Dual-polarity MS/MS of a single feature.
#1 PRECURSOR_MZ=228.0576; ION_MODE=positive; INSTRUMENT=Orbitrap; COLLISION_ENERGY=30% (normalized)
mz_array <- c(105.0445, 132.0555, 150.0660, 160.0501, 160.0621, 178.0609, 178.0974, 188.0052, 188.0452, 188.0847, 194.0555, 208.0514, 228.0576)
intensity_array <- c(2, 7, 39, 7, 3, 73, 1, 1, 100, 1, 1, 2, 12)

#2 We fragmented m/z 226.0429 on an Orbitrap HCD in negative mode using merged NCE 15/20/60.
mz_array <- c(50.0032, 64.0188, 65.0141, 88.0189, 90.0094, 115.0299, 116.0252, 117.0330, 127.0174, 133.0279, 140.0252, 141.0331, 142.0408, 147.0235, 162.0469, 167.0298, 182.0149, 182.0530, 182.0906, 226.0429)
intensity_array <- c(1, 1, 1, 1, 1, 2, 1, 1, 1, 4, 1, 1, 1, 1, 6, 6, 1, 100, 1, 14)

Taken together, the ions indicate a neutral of 227.0503 from 228.0576 as [M+H]+; 227.0502 from 226.0429 as [M-H]-.
Q: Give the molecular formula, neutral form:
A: C9H7F2N3O2
Q: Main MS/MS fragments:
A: from the [M-H]- precursor, 182.0530 C8H6F2N3-, 167.0298 C7H3F2N3-, 162.0469 C8H5FN3-, 133.0279 C6H3N3O-
Q: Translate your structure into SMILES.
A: O=C(O)c1cc2c(cnn2C)nc1C(F)F
